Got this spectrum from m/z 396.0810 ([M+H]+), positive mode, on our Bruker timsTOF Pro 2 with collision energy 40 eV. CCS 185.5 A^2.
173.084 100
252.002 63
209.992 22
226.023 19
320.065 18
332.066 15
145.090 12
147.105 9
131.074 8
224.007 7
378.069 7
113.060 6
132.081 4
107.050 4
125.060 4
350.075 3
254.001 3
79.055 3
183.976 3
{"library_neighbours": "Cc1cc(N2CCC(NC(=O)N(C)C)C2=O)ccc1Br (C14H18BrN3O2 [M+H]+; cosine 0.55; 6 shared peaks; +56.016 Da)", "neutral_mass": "395.0732", "formula": "C18H22BrNO4", "rdbe": "8", "smiles": "CC1(C)CN(C(=O)C2(CC(=O)O)CCOCC2)c2cc(Br)ccc21", "name": "2-[4-(6-bromo-3,3-dimethyl-2,3-dihydro-1H-indole-1-carbonyl)oxan-4-yl]acetic acid"}
